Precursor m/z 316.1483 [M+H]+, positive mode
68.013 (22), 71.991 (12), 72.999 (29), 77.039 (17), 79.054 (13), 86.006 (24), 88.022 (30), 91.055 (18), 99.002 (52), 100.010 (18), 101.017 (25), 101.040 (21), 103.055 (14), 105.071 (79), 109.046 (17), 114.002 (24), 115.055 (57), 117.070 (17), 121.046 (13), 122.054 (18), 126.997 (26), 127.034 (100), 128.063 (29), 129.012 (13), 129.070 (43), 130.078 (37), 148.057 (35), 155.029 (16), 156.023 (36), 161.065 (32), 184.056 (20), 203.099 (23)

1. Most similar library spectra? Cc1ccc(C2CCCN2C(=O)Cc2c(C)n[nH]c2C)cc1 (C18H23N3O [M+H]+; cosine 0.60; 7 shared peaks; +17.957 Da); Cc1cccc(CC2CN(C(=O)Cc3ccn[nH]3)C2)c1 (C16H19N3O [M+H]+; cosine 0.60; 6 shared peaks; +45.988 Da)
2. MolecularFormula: C17H21N3OS
3. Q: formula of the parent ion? C17H22N3OS+
4. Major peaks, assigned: 127.034 C5H7N2S+; 115.055 C9H7+; 105.071 C8H9+
5. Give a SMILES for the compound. CCNc1ncc(C(=O)N2CC(Cc3ccccc3C)C2)s1
6. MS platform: Bruker timsTOF Pro 2
7. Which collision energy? 60 eV
8. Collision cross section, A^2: 184.1
